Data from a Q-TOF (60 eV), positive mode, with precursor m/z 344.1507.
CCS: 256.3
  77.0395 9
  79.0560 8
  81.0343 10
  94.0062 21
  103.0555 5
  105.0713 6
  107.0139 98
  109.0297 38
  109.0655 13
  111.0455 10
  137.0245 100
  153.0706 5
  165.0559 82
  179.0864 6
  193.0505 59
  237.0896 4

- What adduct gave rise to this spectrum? [M+H]+
- So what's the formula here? C19H21NO5
- Which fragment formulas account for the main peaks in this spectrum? 165.0559 C9H9O3+; 137.0245 C7H5O3+; 107.0139 C6H3O2+
- Top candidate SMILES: COCc1ccccc1CNC(=O)c1cc(OC)c2c(c1)OCCO2
